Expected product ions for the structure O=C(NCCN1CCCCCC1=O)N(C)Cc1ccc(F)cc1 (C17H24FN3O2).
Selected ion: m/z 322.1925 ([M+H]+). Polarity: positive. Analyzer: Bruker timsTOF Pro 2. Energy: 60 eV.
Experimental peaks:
> 30 %: 109.0456 [C7H6F+]	140.1080 [C8H14NO+]. 5–30 %: 83.0301	99.0564 [C4H7N2O+]. ≤ 5 %: 79.0552	87.0563 [C3H7N2O+]	98.0610 [C5H8NO+]	112.1132 [C7H14N+]	139.1237 [C8H15N2+].
CCS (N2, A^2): 178.4
